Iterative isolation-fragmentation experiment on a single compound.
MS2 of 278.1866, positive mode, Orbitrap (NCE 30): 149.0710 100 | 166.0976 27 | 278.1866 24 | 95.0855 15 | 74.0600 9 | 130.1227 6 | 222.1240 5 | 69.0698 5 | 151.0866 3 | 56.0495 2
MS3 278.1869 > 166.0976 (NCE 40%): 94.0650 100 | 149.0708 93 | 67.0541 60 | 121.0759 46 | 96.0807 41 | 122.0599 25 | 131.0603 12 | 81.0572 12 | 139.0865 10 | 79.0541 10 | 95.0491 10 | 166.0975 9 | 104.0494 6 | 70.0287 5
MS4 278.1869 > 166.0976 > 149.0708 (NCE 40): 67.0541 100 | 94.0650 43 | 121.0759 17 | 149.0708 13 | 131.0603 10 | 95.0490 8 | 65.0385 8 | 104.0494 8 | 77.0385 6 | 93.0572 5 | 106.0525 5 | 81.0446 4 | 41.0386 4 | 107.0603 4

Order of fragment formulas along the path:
C15H24N3O2+ -(C7H12O)-> C8H12N3O+ -(H3N)-> C8H9N2O+
1. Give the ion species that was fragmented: [M+H]+
2. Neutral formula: C15H23N3O2
3. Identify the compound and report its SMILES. CC(C)c1ncncc1C(=O)NC1CCOC(C)(C)C1
